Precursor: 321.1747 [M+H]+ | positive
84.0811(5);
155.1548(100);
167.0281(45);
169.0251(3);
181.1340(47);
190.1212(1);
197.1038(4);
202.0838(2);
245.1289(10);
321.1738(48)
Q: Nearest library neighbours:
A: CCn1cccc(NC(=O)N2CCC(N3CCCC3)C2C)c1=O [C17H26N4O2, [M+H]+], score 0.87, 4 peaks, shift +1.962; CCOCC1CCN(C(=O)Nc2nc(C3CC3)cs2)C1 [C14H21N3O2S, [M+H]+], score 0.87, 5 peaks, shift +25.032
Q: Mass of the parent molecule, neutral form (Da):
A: 320.1671
Q: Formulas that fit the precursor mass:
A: C16H24N4OS (+1.1 ppm), C14H29N2O2PS (-4.1 ppm), C13H22F2N4O3 (+4.5 ppm), C13H25ClF4N2 (+9.9 ppm); 27 CHNOPSFCl formulas within 10 ppm
Q: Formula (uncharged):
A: C16H24N4OS
Q: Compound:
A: N-[2-(methylsulfanyl)pyridin-4-yl]-3-[(pyrrolidin-1-yl)methyl]pyrrolidine-1-carboxamide
Q: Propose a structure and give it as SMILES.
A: CSc1cc(NC(=O)N2CCC(CN3CCCC3)C2)ccn1
Q: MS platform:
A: Bruker timsTOF Pro 2
Q: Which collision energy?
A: 20 eV
Q: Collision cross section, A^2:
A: 179.0
